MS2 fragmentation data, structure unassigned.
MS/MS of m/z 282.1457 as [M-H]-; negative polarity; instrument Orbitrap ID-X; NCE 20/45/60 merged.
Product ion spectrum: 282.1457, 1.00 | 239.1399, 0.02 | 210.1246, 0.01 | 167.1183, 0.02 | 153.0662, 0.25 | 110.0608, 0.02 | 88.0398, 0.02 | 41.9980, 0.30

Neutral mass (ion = [M-H]-): 282.1457 + 1.0073 = 283.1530 Da.
Searched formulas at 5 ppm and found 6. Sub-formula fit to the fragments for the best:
C11H23F2N3OS 0.0 ppm, 55%
C13H21N3O4 -0.8 ppm, 100%
C8H22ClN7O2 +2.2 ppm, 94%
Fragments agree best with C13H21N3O4, which has 5 rings plus double bonds and a -0.8 ppm error.
Fragment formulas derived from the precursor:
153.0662 C7H9N2O2-, loss of C6H11NO2
41.9980 CNO-, loss of C12H20N2O3; cyanate
Which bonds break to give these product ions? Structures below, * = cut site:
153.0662 *N1C(=O)NC2(CCCC2)C1=O
The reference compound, C(CCN1C(=O)NC2(CCCC2)C1=O)NC(=O)COC, has the formula C13H21N3O4.
